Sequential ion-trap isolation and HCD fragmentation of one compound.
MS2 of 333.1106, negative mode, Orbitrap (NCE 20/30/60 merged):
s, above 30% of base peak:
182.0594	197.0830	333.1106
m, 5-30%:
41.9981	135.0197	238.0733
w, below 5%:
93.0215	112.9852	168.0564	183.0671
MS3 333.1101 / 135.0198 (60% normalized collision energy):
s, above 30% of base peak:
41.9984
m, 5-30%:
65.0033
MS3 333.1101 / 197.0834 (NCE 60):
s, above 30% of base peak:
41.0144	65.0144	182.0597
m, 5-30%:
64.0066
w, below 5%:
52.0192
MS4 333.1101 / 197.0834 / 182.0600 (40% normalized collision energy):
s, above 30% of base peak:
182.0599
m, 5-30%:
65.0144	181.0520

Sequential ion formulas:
C17H13N6O2-, minus C11H10N4 gives C6H3N2O2-
C17H13N6O2-, minus C6H4N2O2 gives C11H9N4-, minus CH3 gives C10H6N4-
{"adduct": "[M-H]-", "formula": "C17H14N6O2", "smiles": "Cn1nc(-c2ccccc2)c2c(NC(=O)c3cncc(O)c3)[nH]nc21"}
